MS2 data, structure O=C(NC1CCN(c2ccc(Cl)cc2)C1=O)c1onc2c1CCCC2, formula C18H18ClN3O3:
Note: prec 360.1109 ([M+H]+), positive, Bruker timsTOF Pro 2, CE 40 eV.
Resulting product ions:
77.039;2,80.013;3,105.057;3,111.000;3,122.061;7,124.076;2,130.066;5,131.073;8,138.011;13,140.027;93,150.056;21,159.069;2,165.103;2,166.006;3,166.043;21,194.037;100
